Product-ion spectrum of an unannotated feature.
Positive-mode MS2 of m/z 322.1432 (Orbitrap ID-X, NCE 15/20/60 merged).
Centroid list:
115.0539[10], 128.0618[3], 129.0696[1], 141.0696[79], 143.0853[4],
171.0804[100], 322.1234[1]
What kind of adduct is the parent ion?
[M+H]+
Formula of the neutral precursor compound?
C20H19NO3
Which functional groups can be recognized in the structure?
carboxylic acid; methoxy; secondary amine; benzene ring
Molecular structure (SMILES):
c1cccc2ccc(OC)c(CNCc3ccc(C(=O)O)cc3)c12
Can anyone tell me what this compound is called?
4-({[(2-methoxy-1-naphthyl)methyl]amino}methyl)benzoic acid
